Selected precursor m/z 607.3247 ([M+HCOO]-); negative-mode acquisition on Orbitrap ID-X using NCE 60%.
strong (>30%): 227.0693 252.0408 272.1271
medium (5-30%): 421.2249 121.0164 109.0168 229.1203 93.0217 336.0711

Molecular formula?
C31H42N6O4
Neutral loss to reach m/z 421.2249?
C8H14N2O3
Please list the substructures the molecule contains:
amide; tertiary amine; urea; benzene ring; pyridine; piperidine
Canonical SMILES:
C(C)N1C(C)(C)CC(Oc2ccc(C(=O)Nc3ccc(NC(=O)Nc4cc(C(C)(C)C)on4)cc3)nc2)CC1(C)C
